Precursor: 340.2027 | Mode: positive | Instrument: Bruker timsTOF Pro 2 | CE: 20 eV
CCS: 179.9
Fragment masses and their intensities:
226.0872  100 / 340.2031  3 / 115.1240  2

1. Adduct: [M+H]+
2. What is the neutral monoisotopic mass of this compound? 339.1947
3. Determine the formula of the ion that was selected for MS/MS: C20H26N3O2+
4. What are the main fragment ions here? 226.0872 C14H12NO2+
5. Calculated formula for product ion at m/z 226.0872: C14H12NO2+
6. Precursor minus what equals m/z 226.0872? C6H14N2
7. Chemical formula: C20H25N3O2
8. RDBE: 10
9. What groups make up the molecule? amide; methoxy; primary amine; aniline nitrogen; benzene ring; piperidine
10. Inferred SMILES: COc1ccc(Nc2ccccc2C(=O)N2CCC(CN)CC2)cc1
11. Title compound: N-{2-[4-(aminomethyl)piperidine-1-carbonyl]phenyl}-4-methoxyaniline
